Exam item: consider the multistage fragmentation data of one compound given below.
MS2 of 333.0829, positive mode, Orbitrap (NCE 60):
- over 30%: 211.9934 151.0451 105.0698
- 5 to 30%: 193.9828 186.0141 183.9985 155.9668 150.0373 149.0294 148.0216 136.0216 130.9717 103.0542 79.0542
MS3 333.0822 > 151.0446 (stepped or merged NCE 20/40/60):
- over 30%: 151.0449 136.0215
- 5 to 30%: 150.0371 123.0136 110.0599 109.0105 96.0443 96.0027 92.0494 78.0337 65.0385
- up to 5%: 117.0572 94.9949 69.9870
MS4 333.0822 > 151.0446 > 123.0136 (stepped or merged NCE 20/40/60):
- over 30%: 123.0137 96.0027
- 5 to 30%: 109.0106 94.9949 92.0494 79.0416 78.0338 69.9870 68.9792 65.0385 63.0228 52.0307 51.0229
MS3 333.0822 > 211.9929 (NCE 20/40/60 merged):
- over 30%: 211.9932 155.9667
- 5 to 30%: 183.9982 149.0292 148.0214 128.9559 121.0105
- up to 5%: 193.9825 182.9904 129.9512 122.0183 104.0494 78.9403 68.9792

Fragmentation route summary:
C17H18ClN2OS+ -(C9H9ClNO)-> C8H9NS+ -(C2H4)-> C6H5NS+
C17H18ClN2OS+ -(C8H11N)-> C9H7ClNOS+
Which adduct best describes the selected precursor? [M+H]+. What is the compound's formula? C17H17ClN2OS. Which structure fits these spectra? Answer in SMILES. O=C(NCCc1ccccc1)c1cc2sc(Cl)cc2n1CC.
